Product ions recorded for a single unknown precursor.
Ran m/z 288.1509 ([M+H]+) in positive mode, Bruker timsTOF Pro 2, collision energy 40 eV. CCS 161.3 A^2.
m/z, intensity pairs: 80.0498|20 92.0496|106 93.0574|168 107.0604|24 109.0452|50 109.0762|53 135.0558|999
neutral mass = 287.1434
precursor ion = C16H19FN3O+
fragments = 135.0558 C7H7N2O+; 109.0762 C6H9N2+; 109.0452 C7H6F+; 93.0574 C6H7N+; 92.0496 C6H6N+
diagnostic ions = 109.0452 = fluorobenzyl
formula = C16H18FN3O
rdbe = 9
groups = urea, benzene ring, pyridine, aryl fluoride
name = 3-[3-(3-fluorophenyl)propyl]-1-[(pyridin-3-yl)methyl]urea
smiles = O=C(NCCCc1cccc(F)c1)NCc1cccnc1
